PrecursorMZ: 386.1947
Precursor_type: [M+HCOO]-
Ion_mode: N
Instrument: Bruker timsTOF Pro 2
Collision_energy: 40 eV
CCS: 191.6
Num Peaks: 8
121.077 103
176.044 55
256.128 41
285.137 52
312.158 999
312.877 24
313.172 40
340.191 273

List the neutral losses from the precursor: CH2O2 (formic acid from the adduct) to 340.191
Top-ranked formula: C17H23N7O
Proposed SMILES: CC1(C)CN(C(=O)c2nc3n(n2)CCCN3)C1c1nccn1C1CC1
